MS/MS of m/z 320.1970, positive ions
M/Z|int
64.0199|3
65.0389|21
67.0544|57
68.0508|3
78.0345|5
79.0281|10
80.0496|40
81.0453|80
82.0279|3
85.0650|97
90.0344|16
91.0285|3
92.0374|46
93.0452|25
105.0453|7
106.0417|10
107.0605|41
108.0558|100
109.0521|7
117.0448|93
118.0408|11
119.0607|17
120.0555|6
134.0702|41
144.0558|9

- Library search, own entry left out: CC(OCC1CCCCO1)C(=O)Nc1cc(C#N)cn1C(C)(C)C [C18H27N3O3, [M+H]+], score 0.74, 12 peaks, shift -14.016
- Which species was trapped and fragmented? [M+H]+
- Deduce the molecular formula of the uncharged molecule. C17H25N3O3
- Note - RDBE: 7
- Identify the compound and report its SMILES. CC(OCC1CCCO1)C(=O)Nc1cc(C#N)cn1C(C)(C)C
- Instrument: Bruker timsTOF Pro 2
- Which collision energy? 60 eV
- CCS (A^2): 178.3
